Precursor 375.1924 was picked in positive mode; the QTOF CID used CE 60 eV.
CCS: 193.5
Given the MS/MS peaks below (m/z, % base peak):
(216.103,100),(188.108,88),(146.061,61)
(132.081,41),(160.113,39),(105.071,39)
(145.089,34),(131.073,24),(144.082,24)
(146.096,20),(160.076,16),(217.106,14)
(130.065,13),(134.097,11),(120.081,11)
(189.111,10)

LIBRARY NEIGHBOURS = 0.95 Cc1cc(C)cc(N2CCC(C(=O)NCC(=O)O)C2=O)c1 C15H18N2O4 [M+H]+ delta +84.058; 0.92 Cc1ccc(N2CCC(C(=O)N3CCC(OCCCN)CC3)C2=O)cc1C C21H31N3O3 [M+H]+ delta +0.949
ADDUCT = [M+H]+
FORMULA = C20H26N2O5
SMILES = C(=O)(C1CCN(c2ccc(C)c(C)c2)C1=O)N(CC(=O)O)C1CCOCC1
